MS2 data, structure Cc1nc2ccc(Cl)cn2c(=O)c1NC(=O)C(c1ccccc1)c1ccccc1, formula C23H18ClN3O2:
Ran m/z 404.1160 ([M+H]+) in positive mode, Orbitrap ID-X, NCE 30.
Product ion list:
strong (over 30%): 167.085,210.043. medium (5 to 30%): 167.037,404.116. weak (up to 5%): 165.022,182.048,360.126,386.106.
